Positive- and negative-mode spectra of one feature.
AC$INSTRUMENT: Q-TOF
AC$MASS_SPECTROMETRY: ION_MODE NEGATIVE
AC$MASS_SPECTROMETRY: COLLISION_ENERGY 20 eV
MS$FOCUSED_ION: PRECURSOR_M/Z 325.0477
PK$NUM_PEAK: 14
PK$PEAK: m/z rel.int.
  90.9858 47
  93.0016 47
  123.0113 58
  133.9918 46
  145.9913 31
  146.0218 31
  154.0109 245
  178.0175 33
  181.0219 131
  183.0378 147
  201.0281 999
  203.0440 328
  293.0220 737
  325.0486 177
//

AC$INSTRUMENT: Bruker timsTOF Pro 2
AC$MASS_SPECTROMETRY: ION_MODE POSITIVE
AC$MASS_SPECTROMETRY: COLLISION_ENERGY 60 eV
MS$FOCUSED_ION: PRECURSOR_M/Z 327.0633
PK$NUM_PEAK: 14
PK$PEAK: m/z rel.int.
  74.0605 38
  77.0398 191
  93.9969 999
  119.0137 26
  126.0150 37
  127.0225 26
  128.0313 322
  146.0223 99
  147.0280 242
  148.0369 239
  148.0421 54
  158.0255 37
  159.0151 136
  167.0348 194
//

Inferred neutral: 326.0550 from 325.0477 as [M-H]-; 326.0560 from 327.0633 as [M+H]+
What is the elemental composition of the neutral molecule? C11H13F3N2O4S. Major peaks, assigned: from the [M+H]+ precursor, 148.0369 C6H5F3N+, 146.0223 C6H3F3N+, 126.0150 C6H2F2N+, 93.9969 CH4NO2S+. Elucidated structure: COCCS(=O)(=O)NCC(=O)Nc1ccc(F)c(F)c1F.
